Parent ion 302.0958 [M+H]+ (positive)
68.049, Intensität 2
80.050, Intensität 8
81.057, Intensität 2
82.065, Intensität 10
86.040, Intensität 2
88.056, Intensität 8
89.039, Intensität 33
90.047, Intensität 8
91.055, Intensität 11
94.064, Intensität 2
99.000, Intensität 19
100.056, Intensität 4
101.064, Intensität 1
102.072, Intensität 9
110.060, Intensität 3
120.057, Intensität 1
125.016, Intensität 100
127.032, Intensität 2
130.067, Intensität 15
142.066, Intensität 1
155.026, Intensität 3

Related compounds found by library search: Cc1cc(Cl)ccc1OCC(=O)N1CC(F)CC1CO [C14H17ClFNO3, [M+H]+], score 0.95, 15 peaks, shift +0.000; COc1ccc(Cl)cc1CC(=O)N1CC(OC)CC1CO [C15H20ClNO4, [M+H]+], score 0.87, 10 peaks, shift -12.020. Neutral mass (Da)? 301.0881. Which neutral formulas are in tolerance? C9H14F3N3O5 (-0.1 ppm), C14H17ClFNO3 (+1.4 ppm), C13H20NO3PS (-5.4 ppm), C11H21ClFNO3S (-9.8 ppm); 44 CHNOPSFCl formulas within 10 ppm. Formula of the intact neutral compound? C14H17ClFNO3. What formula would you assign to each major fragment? 130.067 C6H9FNO+; 99.000 C5H4Cl+; 89.039 C7H5+. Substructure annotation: amide, alcohol, benzene ring, pyrrolidine, aryl chloride. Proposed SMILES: c1(Cl)cccc(OCC(=O)N2CC(F)CC2CO)c1C. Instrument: Bruker timsTOF Pro 2. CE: 60 eV. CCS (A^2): 168.6.
